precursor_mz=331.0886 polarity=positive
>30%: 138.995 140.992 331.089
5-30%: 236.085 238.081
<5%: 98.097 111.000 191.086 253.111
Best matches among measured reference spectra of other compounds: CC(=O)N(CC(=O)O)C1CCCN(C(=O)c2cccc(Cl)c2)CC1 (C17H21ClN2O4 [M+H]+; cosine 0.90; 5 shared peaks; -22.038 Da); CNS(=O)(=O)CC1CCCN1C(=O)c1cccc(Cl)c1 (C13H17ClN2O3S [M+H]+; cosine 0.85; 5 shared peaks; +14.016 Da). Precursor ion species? [M+H]+. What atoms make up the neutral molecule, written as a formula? C14H19ClN2O3S. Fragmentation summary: 236.085 C13H15ClNO+, 138.995 C7H4ClO+, 98.097 C6H12N+. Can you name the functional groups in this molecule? amide; sulfonamide; benzene ring; piperidine; aryl chloride. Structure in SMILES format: CS(=O)(=O)NCC1CCCCN1C(=O)c1ccccc1Cl. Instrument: Bruker timsTOF Pro 2. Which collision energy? 20 eV. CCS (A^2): 166.7.
